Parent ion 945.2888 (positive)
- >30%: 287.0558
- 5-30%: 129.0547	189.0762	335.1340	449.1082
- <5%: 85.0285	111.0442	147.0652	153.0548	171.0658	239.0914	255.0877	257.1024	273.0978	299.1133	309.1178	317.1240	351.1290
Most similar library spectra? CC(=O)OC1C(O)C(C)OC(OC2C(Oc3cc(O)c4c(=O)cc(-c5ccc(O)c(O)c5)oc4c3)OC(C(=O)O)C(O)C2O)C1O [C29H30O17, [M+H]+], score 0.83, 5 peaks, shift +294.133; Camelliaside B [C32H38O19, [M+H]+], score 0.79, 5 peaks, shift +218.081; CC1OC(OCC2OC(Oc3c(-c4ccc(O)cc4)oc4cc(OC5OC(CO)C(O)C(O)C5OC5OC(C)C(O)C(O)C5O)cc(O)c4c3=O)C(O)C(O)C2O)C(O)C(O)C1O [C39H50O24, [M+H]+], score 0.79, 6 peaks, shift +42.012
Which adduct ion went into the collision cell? [M+H]+
Neutral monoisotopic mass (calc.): 944.2798
What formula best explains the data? C41H52O25
In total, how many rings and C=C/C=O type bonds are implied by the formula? 16
To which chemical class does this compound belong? Flavonoid glycosides
Write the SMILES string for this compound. CC(=O)OC1C(C)OC(OC2C(Oc3c(-c4ccc(O)cc4)oc4cc(OC5OC(CO)C(O)C(O)C5O)cc(O)c4c3=O)OC(COC3OC(C)C(O)C(O)C3O)C(O)C2O)C(O)C1O
MS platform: Orbitrap ID-X
Energy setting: 15% (normalized)
